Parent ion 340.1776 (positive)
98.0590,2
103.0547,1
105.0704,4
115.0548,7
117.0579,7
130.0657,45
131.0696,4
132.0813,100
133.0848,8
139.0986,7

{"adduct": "[M+H]+", "formula": "C18H21N5O2", "precursor_ion": "C18H22N5O2+", "rdbe": "11", "smiles": "CC(=O)N1Cc2ccccc2CC1C(=O)Nc1nnc(C)n1C1CC1", "instrument": "Bruker timsTOF Pro 2", "collision_energy": "60 eV", "ccs": "178.9"}
